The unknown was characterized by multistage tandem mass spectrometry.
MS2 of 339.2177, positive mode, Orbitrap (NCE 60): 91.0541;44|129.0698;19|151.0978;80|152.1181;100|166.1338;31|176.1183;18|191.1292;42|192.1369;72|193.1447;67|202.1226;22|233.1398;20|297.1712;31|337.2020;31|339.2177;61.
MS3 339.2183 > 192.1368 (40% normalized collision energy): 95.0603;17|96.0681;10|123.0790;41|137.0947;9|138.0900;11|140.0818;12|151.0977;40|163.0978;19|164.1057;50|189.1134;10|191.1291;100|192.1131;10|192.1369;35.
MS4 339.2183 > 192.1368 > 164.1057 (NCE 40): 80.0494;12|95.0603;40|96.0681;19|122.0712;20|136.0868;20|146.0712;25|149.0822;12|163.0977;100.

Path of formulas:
C20H27N4O+ -(C10H11O)-> C10H16N4+ -(C2H4)-> C8H12N4+
{"adduct": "[M+H]+", "formula": "C20H26N4O", "smiles": "Cc1nc(N2CCCC2)nc(C)c1NC(=O)CCCc1ccccc1"}
